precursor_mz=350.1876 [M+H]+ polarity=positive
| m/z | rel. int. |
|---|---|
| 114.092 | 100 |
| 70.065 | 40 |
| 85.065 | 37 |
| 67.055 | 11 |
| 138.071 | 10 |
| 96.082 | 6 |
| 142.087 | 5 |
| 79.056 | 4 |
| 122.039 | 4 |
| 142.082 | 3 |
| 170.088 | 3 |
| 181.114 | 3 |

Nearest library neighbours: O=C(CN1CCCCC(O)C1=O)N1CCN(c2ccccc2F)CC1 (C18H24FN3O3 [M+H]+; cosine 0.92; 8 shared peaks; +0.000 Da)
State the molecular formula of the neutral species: C18H24FN3O3
Q: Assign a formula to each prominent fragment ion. 114.092 C6H12NO+; 96.082 C6H10N+; 85.065 C5H9O+; 70.065 C4H8N+; 67.055 C5H7+
What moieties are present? amide; lactam; alcohol; aniline nitrogen; benzene ring; piperazine; aryl fluoride
Inferred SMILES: O=C(CN1CCCCC(O)C1=O)N1CCN(c2ccc(F)cc2)CC1
MS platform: Bruker timsTOF Pro 2
Which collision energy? 60 eV
CCS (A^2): 261.2
